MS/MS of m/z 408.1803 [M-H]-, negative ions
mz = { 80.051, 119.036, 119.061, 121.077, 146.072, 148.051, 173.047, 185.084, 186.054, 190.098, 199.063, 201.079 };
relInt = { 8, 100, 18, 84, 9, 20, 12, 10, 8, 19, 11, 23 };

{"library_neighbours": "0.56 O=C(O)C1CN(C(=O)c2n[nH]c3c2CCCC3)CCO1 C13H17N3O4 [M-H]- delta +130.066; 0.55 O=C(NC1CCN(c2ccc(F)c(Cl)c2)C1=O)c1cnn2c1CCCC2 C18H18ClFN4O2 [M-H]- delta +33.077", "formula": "C20H23N7O3", "fragments": "201.079 C10H9N4O-, 199.063 C10H7N4O-, 190.098 C10H12N3O-, 173.047 C8H5N4O-, 148.051 C7H6N3O-, 121.077 C7H9N2-, 119.061 C7H7N2-, 119.036 C5H3N4-", "smiles": "COC1(c2nc(-c3cnccn3)no2)CCN(C(=O)c2[nH]nc3c2CCCC3)CC1", "instrument": "Bruker timsTOF Pro 2", "collision_energy": "60 eV", "ccs": "210.6"}
